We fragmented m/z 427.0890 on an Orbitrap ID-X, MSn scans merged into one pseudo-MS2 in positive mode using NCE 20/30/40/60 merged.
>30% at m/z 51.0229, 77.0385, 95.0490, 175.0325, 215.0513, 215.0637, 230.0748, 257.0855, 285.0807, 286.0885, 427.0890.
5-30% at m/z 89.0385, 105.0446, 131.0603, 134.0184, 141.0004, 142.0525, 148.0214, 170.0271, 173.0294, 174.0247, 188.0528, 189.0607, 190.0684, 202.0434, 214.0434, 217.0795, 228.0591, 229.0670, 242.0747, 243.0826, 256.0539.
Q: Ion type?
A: [M+H]+
Q: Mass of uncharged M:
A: 426.0820
Q: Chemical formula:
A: C20H18N4O3S2
Q: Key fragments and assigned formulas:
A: 285.0807 C14H13N4OS+, 257.0855 C13H13N4S+, 230.0748 C12H12N3S+, 141.0004 C6H5O2S+, 77.0385 C6H5+
Q: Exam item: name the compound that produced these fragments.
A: N-({3-[3-(2-ETHYL-1,3-THIAZOL-4-YL)PHENYL]-1,2,4-OXADIAZOL-5-YL}METHYL)BENZENESULFONAMIDE
Q: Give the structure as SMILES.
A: c1ccc(S(=O)(=O)NCc2nc(-c3cccc(-c4csc(CC)n4)c3)no2)cc1
